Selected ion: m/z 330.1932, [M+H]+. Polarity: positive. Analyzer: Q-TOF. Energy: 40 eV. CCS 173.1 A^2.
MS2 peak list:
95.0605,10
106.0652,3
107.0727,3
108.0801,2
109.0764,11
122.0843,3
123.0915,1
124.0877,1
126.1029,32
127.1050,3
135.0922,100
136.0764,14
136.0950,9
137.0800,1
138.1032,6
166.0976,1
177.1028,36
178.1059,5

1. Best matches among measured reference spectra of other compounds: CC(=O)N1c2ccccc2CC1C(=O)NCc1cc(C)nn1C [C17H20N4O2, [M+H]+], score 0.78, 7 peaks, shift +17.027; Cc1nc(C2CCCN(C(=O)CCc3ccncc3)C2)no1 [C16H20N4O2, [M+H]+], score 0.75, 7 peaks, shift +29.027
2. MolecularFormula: C17H23N5O2
3. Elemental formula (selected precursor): C17H24N5O2+
4. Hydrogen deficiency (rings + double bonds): 9
5. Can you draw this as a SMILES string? CC(=O)Nc1ccc(C)c(NCC(=O)Nc2c(C)nn(C)c2C)c1
